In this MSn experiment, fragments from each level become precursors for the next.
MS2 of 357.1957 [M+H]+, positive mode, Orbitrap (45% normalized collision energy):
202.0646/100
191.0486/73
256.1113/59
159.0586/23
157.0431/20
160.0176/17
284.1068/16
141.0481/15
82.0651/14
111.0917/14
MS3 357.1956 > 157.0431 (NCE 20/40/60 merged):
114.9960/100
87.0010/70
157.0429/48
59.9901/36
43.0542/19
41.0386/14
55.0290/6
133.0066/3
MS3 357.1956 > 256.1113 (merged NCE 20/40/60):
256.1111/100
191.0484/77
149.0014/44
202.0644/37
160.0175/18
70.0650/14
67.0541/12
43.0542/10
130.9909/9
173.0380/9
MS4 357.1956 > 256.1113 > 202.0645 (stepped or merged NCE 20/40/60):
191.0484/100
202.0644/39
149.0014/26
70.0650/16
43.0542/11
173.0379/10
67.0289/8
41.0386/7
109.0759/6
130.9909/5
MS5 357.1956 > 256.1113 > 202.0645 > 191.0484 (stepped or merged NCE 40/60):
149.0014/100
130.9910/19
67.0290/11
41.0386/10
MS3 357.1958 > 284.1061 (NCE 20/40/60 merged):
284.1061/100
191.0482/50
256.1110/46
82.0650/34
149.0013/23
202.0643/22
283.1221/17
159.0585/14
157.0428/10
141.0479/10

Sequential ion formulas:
C16H29N4O3S+ -(C10H20N2O2)-> C6H9N2OS+
C16H29N4O3S+ -(C5H11NO)-> C11H18N3O2S+ -(C4H6)-> C7H12N3O2S+
C16H29N4O3S+ -(C4H11N)-> C12H18N3O3S+
Question: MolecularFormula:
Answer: C16H28N4O3S
Question: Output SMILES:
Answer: CCC(C)NC(=O)C1CCN(S(=O)(=O)c2cn(C(C)C)cn2)CC1
Question: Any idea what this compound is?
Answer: N-(BUTAN-2-YL)-1-{[1-(PROPAN-2-YL)-1H-IMIDAZOL-4-YL]SULFONYL}PIPERIDINE-4-CARBOXAMIDE
